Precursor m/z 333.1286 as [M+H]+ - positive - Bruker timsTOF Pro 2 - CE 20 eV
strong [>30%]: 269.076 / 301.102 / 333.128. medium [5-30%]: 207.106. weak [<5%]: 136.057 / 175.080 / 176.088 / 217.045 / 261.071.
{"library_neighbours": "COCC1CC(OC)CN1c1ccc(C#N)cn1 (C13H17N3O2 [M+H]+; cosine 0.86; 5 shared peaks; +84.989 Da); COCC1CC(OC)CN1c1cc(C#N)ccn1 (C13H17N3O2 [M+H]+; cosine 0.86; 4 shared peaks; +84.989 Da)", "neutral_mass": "332.1206", "formula": "C14H21FN2O4S", "precursor_ion": "C14H22FN2O4S+", "neutral_losses": "CH4O (methanol) to 301.102", "groups": "methoxy, aniline nitrogen, sulfonamide, benzene ring, pyrrolidine, aryl fluoride", "smiles": "CNS(=O)(=O)c1ccc(N2CC(OC)CC2COC)c(F)c1", "name": "3-fluoro-4-[(2S,4R)-4-methoxy-2-(methoxymethyl)pyrrolidin-1-yl]-N-methylbenzene-1-sulfonamide"}
